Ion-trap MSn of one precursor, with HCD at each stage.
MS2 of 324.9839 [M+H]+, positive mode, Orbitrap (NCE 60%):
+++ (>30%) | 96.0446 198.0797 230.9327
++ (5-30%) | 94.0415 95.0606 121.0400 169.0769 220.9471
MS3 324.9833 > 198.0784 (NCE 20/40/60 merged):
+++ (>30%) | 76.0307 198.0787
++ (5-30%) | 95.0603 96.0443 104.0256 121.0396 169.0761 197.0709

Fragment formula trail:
C12H10IN2O+ -(I)-> C12H10N2O+
formula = C12H9IN2O
smiles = O=C(Nc1cccnc1)c1cccc(I)c1
name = 3-iodo-N-(pyridin-3-yl)benzamide
